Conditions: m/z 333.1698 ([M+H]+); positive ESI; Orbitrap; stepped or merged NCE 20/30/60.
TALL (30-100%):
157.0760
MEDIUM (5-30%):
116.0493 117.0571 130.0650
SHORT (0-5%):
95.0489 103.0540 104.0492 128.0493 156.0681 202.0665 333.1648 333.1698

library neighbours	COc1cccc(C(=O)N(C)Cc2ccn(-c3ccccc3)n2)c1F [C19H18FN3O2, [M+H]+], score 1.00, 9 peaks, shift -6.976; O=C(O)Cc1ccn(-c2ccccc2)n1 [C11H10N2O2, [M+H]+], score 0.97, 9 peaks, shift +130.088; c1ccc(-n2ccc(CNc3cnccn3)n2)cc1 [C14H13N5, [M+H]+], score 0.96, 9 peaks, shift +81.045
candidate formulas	C10H26F2N6S2 (-1.0 ppm), C12H24N6O3S (-1.6 ppm), C12H21F5N4O (-3.1 ppm), C20H20N4O (-3.6 ppm); 21 CHNOPSFCl formulas within 5 ppm
formula	C20H20N4O
smiles	c1cc(NCc2ccn(-c3ccccc3)n2)cc2c1NC(=O)CCC2
